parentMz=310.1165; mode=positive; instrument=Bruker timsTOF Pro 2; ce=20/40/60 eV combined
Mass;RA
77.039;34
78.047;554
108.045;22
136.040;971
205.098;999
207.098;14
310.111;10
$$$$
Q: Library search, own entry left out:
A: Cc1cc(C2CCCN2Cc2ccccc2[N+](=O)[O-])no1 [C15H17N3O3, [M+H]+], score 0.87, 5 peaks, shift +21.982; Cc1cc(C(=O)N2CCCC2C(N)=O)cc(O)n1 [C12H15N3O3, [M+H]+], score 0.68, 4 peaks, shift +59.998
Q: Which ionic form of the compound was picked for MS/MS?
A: [M+Na]+
Q: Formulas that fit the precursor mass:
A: C15H17N3O3 (+1.0 ppm), C8H23ClN5O2P (-1.8 ppm), C12H18FN3O4 (-3.0 ppm), C9H19F2N3O5 (-7.0 ppm), C11H23ClFNO4 (-9.4 ppm); 29 CHNOPSFCl formulas within 10 ppm
Q: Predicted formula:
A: C15H17N3O3
Q: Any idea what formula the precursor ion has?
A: C15H17N3NaO3+
Q: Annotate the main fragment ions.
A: 205.098 C11H13N2O2+; 136.040 C7H6NO2+; 78.047 C6H6+
Q: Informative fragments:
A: 77.039 = phenyl
Q: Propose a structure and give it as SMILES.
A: C1CC1N(Cc1cc(C)on1)Cc1ccccc1[N+](=O)[O-]
Q: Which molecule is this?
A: N-[(5-methyl-1,2-oxazol-3-yl)methyl]-N-[(2-nitrophenyl)methyl]cyclopropanamine
